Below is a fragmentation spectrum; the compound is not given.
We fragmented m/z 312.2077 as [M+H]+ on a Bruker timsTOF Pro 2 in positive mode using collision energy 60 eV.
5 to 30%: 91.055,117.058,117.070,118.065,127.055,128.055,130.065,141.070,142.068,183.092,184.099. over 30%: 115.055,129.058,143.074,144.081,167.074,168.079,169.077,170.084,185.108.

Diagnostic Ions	91.055 = benzyl/tropylium
Formula	C19H25N3O
Rdbe	9
Groups	amide; benzene ring; pyrazole
Smiles	Cc1cc(C)n(-c2ccccc2CNC(=O)CCC2CCC2)n1
